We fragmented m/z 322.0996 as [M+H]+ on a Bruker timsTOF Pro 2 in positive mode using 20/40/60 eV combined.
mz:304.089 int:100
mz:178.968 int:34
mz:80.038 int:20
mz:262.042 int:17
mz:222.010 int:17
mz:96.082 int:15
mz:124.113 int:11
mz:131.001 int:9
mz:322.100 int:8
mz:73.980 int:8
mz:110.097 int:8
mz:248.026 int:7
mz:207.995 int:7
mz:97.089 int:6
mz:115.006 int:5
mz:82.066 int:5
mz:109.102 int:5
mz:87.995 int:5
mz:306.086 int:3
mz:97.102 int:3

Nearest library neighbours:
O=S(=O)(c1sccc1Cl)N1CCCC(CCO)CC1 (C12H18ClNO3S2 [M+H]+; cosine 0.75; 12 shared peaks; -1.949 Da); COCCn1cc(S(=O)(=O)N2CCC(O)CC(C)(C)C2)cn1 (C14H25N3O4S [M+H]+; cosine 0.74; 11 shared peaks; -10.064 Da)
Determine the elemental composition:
C12H20ClN3O3S
Annotated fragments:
304.089 C12H19ClN3O2S+; 178.968 C4H4ClN2O2S+; 80.038 C4H4N2+
What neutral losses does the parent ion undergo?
H2O (water) to 304.089
Q: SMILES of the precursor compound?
CCC1(CO)CCCN(S(=O)(=O)c2c(Cl)cnn2C)C1
